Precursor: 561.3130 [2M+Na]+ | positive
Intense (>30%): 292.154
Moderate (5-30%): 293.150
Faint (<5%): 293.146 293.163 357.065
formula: C14H23NO4
instrument: Bruker timsTOF Pro 2
collision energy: 20 eV
ccs: 220.2
